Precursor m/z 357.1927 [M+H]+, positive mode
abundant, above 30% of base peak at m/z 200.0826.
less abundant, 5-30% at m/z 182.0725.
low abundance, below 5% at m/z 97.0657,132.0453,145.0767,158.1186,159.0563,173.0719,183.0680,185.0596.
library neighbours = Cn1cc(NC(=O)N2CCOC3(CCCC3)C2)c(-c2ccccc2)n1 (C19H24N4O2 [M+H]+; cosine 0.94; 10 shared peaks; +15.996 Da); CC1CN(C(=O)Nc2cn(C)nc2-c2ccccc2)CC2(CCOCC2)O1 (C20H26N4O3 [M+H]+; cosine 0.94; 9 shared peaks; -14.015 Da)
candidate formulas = C19H24N4O3 (+1.6 ppm), C10H29N8O2PS (-4.9 ppm), C17H31F3S2 (+9.8 ppm); 52 CHNOPSFCl formulas within 10 ppm
formula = C19H24N4O3
precursor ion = C19H25N4O3+
fragments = 200.0826 C11H10N3O+; 183.0680 C10H7N4+; 182.0725 C11H8N3+; 158.1186 C8H16NO2+
smiles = C1COC2(CCOCC2)CN1C(=O)Nc1cn(C)nc1-c1ccccc1
instrument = Bruker timsTOF Pro 2
collision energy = 40 eV
ccs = 191.1
